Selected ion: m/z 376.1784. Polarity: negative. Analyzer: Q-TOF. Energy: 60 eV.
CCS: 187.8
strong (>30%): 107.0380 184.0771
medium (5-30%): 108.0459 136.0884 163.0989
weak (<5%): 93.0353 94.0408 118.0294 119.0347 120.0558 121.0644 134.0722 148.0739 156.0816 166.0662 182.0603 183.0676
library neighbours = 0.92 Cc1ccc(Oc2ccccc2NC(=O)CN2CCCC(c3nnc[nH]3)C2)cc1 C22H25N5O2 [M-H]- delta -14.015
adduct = [M-H]-
neutral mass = 377.1852
candidate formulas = C21H23N5O2 (+1.3 ppm), C19H22F3N5 (+7.8 ppm), C12H30F2N5O2PS (+8.2 ppm), C10H29ClFN9OS (-8.4 ppm); 60 CHNOPSFCl formulas within 10 ppm
formula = C21H23N5O2
smiles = O=C(CN1CCCC(c2nnc[nH]2)C1)Nc1ccccc1Oc1ccccc1
name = N-(2-phenoxyphenyl)-2-[3-(4H-1,2,4-triazol-3-yl)piperidin-1-yl]acetamide
